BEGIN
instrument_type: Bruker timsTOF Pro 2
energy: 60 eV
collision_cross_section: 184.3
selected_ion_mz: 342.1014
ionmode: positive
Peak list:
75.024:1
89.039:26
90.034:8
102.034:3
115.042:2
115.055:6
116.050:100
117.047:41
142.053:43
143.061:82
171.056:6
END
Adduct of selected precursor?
[M+H]+
Neutral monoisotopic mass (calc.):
341.0931
Formula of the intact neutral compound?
C18H16ClN3O2
Ion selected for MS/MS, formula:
C18H17ClN3O2+
What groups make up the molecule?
amide; methoxy; benzene ring; pyrazole; aryl chloride
Canonical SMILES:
COc1cc(Cl)c(C)cc1NC(=O)c1cccc(-n2cccn2)c1
